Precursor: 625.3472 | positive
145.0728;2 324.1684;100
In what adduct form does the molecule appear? [2M+Na]+
How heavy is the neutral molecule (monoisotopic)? 301.1790
Formula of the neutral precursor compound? C17H23N3O2
Fragment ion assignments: 324.1684 C17H23N3NaO2+
Instrument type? Bruker timsTOF Pro 2
Collision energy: 60 eV
CCS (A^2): 251.3
